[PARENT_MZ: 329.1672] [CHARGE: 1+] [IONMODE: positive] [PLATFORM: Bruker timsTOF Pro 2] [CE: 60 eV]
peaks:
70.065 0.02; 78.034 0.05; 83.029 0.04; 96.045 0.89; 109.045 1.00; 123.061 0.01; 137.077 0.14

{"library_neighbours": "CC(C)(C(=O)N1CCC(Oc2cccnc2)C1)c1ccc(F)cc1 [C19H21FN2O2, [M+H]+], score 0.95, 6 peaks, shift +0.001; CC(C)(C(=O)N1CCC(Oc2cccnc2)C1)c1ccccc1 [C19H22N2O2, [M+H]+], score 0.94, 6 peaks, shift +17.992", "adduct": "[M+H]+", "neutral_mass": "328.1587", "candidate_formulas": "C14H24F4N2S (+0.9 ppm), C13H29ClN2O3S (+3.6 ppm), C19H21FN2O2 (+3.7 ppm), C11H26ClFN6S (-4.0 ppm), C15H30Cl2O3 (+8.3 ppm); 42 CHNOPSFCl formulas within 10 ppm", "formula": "C19H21FN2O2", "precursor_ion": "C19H22FN2O2+", "rdbe": "10", "smiles": "CC(C)(C(=O)N1CCC(Oc2cccnc2)C1)c1cccc(F)c1", "name": "2-(3-fluorophenyl)-2-methyl-1-[3-(pyridin-3-yloxy)pyrrolidin-1-yl]propan-1-one"}
